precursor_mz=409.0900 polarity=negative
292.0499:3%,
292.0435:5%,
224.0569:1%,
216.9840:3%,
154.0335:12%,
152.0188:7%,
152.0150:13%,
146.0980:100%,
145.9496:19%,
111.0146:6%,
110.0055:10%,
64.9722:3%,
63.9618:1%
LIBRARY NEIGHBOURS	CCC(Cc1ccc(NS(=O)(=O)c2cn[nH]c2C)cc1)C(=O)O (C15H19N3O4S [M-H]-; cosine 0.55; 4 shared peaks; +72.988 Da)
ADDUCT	[M+HCOO]-
NEUTRAL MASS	364.0915
FORMULA	C17H20N2O3S2
FRAGMENTS	292.0499 C14H14NO2S2-, 154.0335 C7H8NOS-, 152.0188 C7H6NOS-, 146.0980 C10H12N-, 145.9496 C4H2O2S2-, 111.0146 C5H5NS-, 110.0055 C5H4NS-, 64.9722 HO2S-
SMILES	CCc1cccc2c1N(S(=O)(=O)c1ccc(CNC(C)=O)s1)CC2
INSTRUMENT	Bruker timsTOF Pro 2
COLLISION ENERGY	40 eV
CCS	187.4
